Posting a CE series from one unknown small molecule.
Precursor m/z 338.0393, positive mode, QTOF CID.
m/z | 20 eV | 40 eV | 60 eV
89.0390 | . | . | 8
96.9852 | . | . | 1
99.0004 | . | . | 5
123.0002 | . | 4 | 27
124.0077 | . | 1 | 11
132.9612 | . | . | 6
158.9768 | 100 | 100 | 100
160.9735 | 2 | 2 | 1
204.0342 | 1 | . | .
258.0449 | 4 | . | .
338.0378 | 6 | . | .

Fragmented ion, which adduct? [M+H]+. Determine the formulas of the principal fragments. 158.9768 C7H5Cl2+; 123.0002 C7H4Cl+. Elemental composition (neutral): C13H17Cl2NO3S. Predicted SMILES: N(CC)(Cc1ccc(Cl)c(Cl)c1)C(=O)CCS(C)(=O)=O.
